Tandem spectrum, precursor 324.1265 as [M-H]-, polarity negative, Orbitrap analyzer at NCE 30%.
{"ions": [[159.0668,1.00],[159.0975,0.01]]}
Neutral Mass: 325.1339
Formula: C17H16FN5O
Name: 3-cyclopropyl-N-[2-(4-fluorophenyl)ethyl]-[1,2,4]triazolo[4,3-b]pyridazine-6-carboxamide
Smiles: O=C(NCCc1ccc(F)cc1)c1ccc2nnc(C3CC3)n2n1
